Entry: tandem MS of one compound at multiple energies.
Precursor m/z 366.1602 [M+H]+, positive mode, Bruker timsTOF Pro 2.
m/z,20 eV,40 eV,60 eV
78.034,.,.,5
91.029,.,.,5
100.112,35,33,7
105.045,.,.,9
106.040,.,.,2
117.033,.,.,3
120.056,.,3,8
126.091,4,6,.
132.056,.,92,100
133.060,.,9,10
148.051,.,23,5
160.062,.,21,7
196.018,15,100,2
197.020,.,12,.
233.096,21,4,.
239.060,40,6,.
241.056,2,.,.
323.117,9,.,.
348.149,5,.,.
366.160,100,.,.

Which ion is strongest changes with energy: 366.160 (C16H24N5O3S+) at the low end, 132.056 (C7H6N3+) at the high end.
Identify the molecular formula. C16H23N5O3S. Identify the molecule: 1-methyl-N-[1-(2-methylpiperidin-1-yl)-1-oxopropan-2-yl]-1H-pyrazolo[3,4-b]pyridine-5-sulfonamide. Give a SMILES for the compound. CC(NS(=O)(=O)c1cnc2c(cnn2C)c1)C(=O)N1CCCCC1C.
